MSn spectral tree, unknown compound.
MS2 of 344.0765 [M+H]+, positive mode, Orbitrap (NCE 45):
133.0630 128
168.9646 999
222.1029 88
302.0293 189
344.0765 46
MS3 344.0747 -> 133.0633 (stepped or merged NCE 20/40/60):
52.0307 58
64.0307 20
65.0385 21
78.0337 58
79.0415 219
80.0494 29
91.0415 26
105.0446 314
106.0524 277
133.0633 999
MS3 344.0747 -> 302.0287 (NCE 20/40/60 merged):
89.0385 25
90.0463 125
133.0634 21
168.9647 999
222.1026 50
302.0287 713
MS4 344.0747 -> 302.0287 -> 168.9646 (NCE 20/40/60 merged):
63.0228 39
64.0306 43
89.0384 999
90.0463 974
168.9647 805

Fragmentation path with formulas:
C17H19BrN3+ -(C10H12Br)-> C7H7N3+
C17H19BrN3+ -(C3H6)-> C14H13BrN3+ -(C7H7N3)-> C7H6Br+
1. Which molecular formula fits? C17H18BrN3
2. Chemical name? N-[(4-BROMOPHENYL)METHYL]-1-(PROPAN-2-YL)-1H-1,3-BENZODIAZOL-2-AMINE
3. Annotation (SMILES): CC(C)n1c(NCc2ccc(Br)cc2)nc2ccccc21
